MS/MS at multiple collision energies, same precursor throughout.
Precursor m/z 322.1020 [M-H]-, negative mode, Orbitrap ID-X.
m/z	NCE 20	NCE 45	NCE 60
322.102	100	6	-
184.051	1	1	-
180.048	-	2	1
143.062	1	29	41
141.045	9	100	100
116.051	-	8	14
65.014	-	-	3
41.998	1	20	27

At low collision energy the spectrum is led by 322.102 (C18H16N3OS-); at high energy, 141.045 (C9H5N2-) takes over.
Question: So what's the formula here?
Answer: C18H17N3OS
Question: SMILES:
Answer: O=C(NN=Cc1c[nH]c2ccccc12)c1csc2c1CCCC2
